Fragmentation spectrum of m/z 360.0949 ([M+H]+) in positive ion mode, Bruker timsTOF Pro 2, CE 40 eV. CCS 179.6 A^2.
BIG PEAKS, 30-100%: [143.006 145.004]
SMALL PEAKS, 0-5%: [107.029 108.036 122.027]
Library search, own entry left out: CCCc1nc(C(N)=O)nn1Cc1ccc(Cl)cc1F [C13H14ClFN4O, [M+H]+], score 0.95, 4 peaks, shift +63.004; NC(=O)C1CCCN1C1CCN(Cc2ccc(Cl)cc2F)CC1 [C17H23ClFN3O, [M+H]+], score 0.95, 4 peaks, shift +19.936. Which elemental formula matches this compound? C15H19ClFN3O2S. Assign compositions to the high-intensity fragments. 143.006 C7H5ClF+. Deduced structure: CCN(C)S(=O)(=O)c1c(C)nn(Cc2ccc(Cl)cc2F)c1C.
